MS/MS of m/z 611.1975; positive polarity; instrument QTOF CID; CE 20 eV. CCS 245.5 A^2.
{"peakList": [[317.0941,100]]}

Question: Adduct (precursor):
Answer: [2M+Na]+
Question: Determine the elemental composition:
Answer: C14H18N2O3S
